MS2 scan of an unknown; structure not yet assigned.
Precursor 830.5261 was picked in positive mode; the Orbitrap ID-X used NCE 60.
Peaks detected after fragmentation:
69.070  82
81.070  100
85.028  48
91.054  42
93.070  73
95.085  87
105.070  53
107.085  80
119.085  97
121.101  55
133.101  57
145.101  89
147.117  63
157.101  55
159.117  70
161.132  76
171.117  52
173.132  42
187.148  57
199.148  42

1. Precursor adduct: [M+NH4]+
2. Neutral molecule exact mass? 812.4922
3. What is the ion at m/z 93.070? C7H9+
4. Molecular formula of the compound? C43H72O14
5. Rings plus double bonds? 8
6. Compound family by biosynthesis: Terpenoids; Triterpenoids; Cucurbitane triterpenoids
7. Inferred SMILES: COC1C=C2C(CCC(OC3OC(CO)C(O)C(O)C3O)C2(C)C)C2(C)CCC3(C)C(C(C)C(O)C(C=C(C)C)OC4OC(CO)C(O)C(O)C4O)CCC3(C)C12
8. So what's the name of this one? Karaviloside V
9. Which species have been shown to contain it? Momordica charantia
